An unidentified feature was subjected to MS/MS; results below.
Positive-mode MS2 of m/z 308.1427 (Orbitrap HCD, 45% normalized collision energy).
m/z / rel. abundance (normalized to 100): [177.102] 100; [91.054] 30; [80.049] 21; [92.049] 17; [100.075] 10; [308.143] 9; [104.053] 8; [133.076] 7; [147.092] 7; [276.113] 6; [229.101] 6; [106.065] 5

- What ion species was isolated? [M+H]+
- MolecularFormula: C15H21N3O2S
- Tentative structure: O=C(C1CN(Cc2ccncc2)CCO1)N1CCSCC1
